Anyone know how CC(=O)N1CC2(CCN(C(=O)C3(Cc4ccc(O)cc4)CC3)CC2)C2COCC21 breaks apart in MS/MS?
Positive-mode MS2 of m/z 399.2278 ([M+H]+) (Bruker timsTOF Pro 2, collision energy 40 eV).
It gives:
107.0501 = 194 <C7H7O+>
147.0813 = 183 <C10H11O+>
166.1235 = 59 <C10H16NO+>
175.0770 = 189 <C11H11O2+>
179.1184 = 64 <C10H15N2O+>
191.1184 = 64 <C11H15N2O+>
209.1294 = 1000 <C11H17N2O2+>
251.1400 = 528 <C13H19N2O3+>
CCS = 191.6
